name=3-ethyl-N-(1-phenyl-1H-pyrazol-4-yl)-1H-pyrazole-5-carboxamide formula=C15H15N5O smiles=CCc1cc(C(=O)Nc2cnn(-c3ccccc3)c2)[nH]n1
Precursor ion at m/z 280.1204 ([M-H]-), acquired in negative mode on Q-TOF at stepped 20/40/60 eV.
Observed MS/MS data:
95.062 18
134.073 5
157.041 16
184.052 5
187.063 7
226.098 6
253.110 47
280.121 100
CCS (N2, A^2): 172.7
